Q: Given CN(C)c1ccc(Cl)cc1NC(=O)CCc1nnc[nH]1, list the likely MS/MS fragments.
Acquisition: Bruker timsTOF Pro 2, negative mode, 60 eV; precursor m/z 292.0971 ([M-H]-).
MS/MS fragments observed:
{"peak_list": [[94.040,1.000,"C4H4N3-"],[95.024,0.101],[122.035,0.092,"C5H4N3O-"]]}
